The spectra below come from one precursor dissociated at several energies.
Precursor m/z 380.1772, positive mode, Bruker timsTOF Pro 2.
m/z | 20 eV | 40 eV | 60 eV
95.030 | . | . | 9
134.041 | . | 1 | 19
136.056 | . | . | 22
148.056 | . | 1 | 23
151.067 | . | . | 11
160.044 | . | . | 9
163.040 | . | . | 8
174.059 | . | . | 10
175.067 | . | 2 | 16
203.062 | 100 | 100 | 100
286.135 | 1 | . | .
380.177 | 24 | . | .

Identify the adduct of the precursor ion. [M+H]+. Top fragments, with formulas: 203.062 C11H8FN2O+, 175.067 C10H8FN2+. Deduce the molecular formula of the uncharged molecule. C22H22FN3O2. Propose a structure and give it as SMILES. Cc1c(C(=O)N2CCC(Oc3ccccc3)CC2)cnn1-c1ccc(F)cc1.
